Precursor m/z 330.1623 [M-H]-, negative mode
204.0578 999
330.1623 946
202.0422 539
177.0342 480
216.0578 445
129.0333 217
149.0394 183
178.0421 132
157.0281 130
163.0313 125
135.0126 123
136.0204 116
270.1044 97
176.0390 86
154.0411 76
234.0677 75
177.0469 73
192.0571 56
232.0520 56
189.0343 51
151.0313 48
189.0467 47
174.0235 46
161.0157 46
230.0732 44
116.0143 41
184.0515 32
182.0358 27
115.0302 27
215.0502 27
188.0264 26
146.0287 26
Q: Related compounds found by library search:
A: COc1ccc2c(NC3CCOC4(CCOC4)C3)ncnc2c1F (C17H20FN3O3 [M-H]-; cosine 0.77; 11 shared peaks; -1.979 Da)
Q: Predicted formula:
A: C18H22FN3O2
Q: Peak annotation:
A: 216.0578 C11H7FN3O-; 204.0578 C10H7FN3O-; 202.0422 C10H5FN3O-; 178.0421 C8H5FN3O-; 157.0281 C8H3N3O-
Q: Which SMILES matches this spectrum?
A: COc1ccc2c(NC3CCOC4(CCCC4)C3)ncnc2c1F
Q: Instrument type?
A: Orbitrap ID-X, MSn scans merged into one pseudo-MS2
Q: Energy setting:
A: NCE 20/40/45/60 merged
